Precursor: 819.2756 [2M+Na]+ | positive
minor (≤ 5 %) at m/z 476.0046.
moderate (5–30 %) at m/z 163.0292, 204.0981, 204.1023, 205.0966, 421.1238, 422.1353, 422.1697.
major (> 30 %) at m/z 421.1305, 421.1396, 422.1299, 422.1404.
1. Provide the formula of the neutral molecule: C20H22N4O3S
2. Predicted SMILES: COCc1ccc(C2CCCN2C(=O)NCc2nnc(-c3ccccc3)s2)o1
3. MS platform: Bruker timsTOF Pro 2
4. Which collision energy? 60 eV
